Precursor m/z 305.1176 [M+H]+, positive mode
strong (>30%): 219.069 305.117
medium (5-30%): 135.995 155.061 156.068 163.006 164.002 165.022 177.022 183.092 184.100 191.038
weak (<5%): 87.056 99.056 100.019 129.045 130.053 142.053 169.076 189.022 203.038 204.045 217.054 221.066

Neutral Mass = 304.1091
Candidate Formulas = C15H17ClN4O (+4.1 ppm), C13H21FN2OS2 (+7.9 ppm), C10H17ClF4N4 (+8.3 ppm); 50 CHNOPSFCl formulas within 10 ppm
Formula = C15H17ClN4O
Name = 2-chloro-4-[3-(2-oxoimidazolidin-1-yl)piperidin-1-yl]benzonitrile
Smiles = C(#N)c1ccc(N2CCCC(N3CCNC3=O)C2)cc1Cl
Instrument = Bruker timsTOF Pro 2
Collision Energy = 20/40/60 eV combined
